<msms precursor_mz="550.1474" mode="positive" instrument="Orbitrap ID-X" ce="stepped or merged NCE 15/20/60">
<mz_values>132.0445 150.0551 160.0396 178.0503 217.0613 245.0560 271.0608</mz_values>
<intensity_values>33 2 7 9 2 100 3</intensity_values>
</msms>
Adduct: [M+NH4]+
Candidate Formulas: C14H27F3N4O10S2 (+2.8 ppm), C27H20N2O10 (+3.3 ppm), C23H22FN4O8P (-4.4 ppm); 334 CHNOPSFCl formulas within 5 ppm
Formula: C27H20N2O10
Class: Benzenoids > Benzene and substituted derivatives > Diphenylethers
Smiles: COc1ccc(C(=O)OC2C=COC=C3C=C4C(=O)N(C)C(=O)C(=O)N4C32)cc1Oc1cc(C=O)ccc1O
Name: Dethiosecoemestrin
Main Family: Trichocomaceae
